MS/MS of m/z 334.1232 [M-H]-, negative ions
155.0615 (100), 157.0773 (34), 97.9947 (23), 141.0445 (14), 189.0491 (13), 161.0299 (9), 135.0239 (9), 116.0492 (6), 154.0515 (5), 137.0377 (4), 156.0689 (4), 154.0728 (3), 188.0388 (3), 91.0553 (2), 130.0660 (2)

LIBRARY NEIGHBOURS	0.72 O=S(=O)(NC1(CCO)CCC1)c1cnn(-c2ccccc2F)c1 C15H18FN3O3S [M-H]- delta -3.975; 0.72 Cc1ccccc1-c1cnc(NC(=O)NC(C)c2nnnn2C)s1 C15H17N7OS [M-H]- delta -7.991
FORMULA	C16H21N3O3S
FRAGMENTS	189.0491 C10H9N2S-; 97.9947 C3H2N2S-
SMILES	s1c(-c2ccccc2C)cnc1NC(=O)NC(CO)CCOC
NAME	3-(1-hydroxy-4-methoxybutan-2-yl)-1-[5-(2-methylphenyl)-1,3-thiazol-2-yl]urea
INSTRUMENT	Bruker timsTOF Pro 2
COLLISION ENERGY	60 eV
CCS	187.5
